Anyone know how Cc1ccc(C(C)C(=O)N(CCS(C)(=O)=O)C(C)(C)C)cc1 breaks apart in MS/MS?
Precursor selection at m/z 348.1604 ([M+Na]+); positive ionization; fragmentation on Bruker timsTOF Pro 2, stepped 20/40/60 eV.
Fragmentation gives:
91.0545 (3) C7H7+ / 119.0858 (30) C9H11+ / 190.1230 (57) C12H16NO+ / 246.1859 (4) C16H24NO+ / 292.0981 (14) C13H19NNaO3S+ / 348.1608 (100) C17H27NNaO3S+
